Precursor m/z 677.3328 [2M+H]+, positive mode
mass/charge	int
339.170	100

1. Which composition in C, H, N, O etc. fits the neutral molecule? C20H22N2O3
2. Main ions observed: 339.170 C20H23N2O3+
3. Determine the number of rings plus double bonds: 11
4. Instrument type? Bruker timsTOF Pro 2
5. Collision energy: 20 eV
6. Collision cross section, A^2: 263.1
